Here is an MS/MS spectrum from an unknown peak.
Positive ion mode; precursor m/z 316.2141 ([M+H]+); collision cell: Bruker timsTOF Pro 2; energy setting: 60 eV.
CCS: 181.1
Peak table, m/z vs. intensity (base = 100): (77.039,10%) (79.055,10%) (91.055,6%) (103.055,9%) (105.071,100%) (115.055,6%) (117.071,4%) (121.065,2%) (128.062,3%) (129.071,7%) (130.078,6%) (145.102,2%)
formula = C17H25N5O
smiles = Cc1ccccc1CC(C)NC(=O)Cn1nnnc1C(C)(C)C
